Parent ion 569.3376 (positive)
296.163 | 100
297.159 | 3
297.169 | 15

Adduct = [2M+Na]+
Formula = C17H23NO2
Fragments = 296.163 C17H23NNaO2+
Instrument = Bruker timsTOF Pro 2
Collision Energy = stepped 20/40/60 eV
Ccs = 241.4
